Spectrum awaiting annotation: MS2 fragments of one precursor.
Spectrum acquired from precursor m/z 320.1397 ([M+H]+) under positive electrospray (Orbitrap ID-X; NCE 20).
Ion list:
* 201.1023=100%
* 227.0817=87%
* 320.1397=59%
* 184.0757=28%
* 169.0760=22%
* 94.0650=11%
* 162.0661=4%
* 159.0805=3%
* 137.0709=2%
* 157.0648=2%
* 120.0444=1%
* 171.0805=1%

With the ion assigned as [M+H]+, the free molecule has mass 320.1397 - 1.0073 = 319.1324.
The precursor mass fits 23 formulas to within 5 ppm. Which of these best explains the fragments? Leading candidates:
C11H19ClFN7O +0.2 ppm, 88%
C10H19FN7O2P +0.7 ppm, 100%
C19H17N3O2 +1.1 ppm, 100%
C9H15F2N9O2 +2.3 ppm, 100%
C16H18FN3O3 -2.5 ppm, 100%
Tie-break: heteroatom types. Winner C19H17N3O2 (+1.1 ppm, RDBE 13); runner-up C9H15F2N9O2 needs more element kinds.
Interpretation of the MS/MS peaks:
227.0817 C13H11N2O2+, loss of C6H7N
201.1023 C12H13N2O+, loss of C7H5NO
184.0757 C12H10NO+, loss of C7H8N2O
169.0760 C11H9N2+, loss of C8H9NO2
162.0661 C8H8N3O+, loss of C11H10O
94.0650 C6H8N+, loss of C13H10N2O2
Structural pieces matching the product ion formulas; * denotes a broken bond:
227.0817 *C(=O)NN=Cc1c(OC)ccc2ccccc12
201.1023 *NN=Cc1c(OC)ccc2ccccc12
184.0757 *N=Cc1c(OC)ccc2ccccc12
169.0760 *NN=Cc1c(*)ccc2ccccc12
We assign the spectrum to 2-methoxy-1-naphthaldehyde N-phenylsemicarbazone, formula C19H17N3O2, SMILES COc1ccc2ccccc2c1C=NNC(=O)Nc1ccccc1.
